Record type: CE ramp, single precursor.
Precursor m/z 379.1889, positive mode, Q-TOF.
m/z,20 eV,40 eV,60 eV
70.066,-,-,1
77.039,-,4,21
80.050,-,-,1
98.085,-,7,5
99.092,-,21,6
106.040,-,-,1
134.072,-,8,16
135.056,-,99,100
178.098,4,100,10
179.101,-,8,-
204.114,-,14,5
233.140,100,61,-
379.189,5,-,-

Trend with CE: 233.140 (C12H17N4O+) dominant early, 135.056 (C7H7N2O+) dominant late.
adduct	[M+H]+
fragments	233.140 C12H17N4O+, 204.114 C11H14N3O+, 178.098 C9H12N3O+, 135.056 C7H7N2O+, 134.072 C7H8N3+, 99.092 C5H11N2+, 77.039 C6H5+
formula	C20H22N6O2
smiles	C1(c2cc(C(=O)N3CCN(Cc4nc(-c5ccccc5)no4)CC3)n[nH]2)CC1
